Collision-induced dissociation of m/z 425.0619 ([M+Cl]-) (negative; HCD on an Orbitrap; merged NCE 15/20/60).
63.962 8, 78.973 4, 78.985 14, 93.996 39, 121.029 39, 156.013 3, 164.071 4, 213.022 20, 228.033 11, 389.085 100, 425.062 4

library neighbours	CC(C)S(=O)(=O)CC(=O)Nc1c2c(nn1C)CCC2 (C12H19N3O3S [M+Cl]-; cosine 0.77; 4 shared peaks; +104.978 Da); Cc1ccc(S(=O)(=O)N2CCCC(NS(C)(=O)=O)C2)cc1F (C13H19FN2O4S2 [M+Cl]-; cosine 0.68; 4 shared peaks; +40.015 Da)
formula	C15H22N2O6S2
neutral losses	ClH (hydrogen chloride) to 389.085
smiles	CCOC(=O)c1cccc(S(=O)(=O)N2CCCC(NS(C)(=O)=O)C2)c1
